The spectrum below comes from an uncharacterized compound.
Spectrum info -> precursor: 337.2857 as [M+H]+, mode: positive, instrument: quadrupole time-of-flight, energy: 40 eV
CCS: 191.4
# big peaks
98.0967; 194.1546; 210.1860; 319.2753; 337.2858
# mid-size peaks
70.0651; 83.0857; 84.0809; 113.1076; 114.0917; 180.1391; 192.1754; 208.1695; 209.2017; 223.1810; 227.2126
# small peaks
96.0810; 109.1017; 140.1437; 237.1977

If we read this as [M+H]+, the neutral should be 337.2857 - 1.0073 = 336.2784 Da.
Within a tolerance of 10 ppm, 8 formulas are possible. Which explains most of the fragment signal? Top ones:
C13H36N8S +0.2 ppm, 35%
C20H36N2O2 +2.2 ppm, 100%
C13H33FN8O +6.8 ppm, 48%
C15H34F2N6 -8.6 ppm, 35%
C20H36N2O2 explains the most fragment signal, so it is taken as the formula (+2.2 ppm, 4 rings plus double bonds).
How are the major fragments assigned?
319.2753 C20H35N2O+, loss of water (H2O)
210.1860 C13H24NO+, loss of C7H13NO
209.2017 C13H25N2+, loss of C7H12O2
194.1546 C12H20NO+, loss of C8H17NO
192.1754 C13H22N+, loss of C7H15NO2
180.1391 C11H18NO+, loss of C9H19NO
98.0967 C6H12N+, loss of C14H25NO2
Rough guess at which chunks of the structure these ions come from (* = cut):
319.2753 *C(CN1CCC(NC(=O)CC2CCCC2)CC1)C1CCCCC1
210.1860 *C1CCN(CC(O)C2CCCCC2)CC1
209.2017 *NC1CCN(CC(*)C2CCCCC2)CC1
194.1546 *CCC(CC*)NC(=O)CC1CCCC1
It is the C20H36N2O2 compound drawn as O=C(CC1CCCC1)NC1CCN(CC(O)C2CCCCC2)CC1.
